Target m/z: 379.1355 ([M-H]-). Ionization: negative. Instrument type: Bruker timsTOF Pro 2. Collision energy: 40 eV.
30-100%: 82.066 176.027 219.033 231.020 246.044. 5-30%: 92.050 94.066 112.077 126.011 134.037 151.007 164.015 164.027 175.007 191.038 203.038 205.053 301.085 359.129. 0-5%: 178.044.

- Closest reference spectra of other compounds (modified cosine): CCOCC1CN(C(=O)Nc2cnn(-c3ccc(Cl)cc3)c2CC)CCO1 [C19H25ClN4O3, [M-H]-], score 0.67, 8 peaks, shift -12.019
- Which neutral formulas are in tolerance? C18H22ClFN4O2 (+3.3 ppm), C14H28Cl2F2N2O3 (-4.5 ppm), C13H20ClF3N8 (-6.3 ppm); 116 CHNOPSFCl formulas within 10 ppm
- Composition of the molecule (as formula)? C18H22ClFN4O2
- What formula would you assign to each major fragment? 359.129 C18H20ClN4O2-; 301.085 C15H14ClN4O-; 246.044 C12H9ClN3O-; 219.033 C11H8ClN2O-; 112.077 C6H10NO-; 94.066 C6H8N-; 92.050 C6H6N-; 82.066 C5H8N-
- Can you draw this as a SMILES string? CCc1c(NC(=O)N2CCCOC(CF)C2)cnn1-c1ccc(Cl)cc1
